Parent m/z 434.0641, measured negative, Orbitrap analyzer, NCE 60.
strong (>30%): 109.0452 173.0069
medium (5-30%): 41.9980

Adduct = [M-H]-
Candidate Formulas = C18H14FN3O9 (-0.1 ppm), C21H19ClFNO4S (+1.5 ppm), C22H15ClFN5S (-1.6 ppm), C11H19F2N5O7S2 (+4.6 ppm), C12H15F6N7S2 (-4.8 ppm); 146 CHNOPSFCl formulas within 5 ppm
Formula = C21H19ClFNO4S
Fragments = 109.0452 C7H6F-, 41.9980 CNO-
Smiles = Cc1cc(S(=O)(=O)C(CNC(=O)Cc2ccc(Cl)cc2)c2ccco2)ccc1F
